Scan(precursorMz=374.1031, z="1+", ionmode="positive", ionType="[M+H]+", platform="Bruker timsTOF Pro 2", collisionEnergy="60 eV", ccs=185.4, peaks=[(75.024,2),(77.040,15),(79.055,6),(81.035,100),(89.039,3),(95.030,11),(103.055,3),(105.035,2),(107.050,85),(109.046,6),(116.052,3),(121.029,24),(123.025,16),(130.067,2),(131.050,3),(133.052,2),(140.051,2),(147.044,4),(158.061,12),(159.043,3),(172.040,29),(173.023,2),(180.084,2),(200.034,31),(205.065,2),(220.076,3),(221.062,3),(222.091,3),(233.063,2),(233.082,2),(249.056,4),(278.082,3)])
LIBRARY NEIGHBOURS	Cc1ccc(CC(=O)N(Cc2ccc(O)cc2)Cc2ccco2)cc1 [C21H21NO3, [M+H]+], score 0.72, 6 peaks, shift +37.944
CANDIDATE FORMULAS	C22H15NO5 (+2.1 ppm), C11H19F3N5O2PS (+2.4 ppm), C9H19F4N3O6S (+7.4 ppm), C18H17FN3O3P (-8.9 ppm); 121 CHNOPSFCl formulas within 10 ppm
FORMULA	C22H15NO5
SMILES	O=C1c2oc3ccccc3c(=O)c2C(c2cccc(O)c2)N1Cc1ccco1
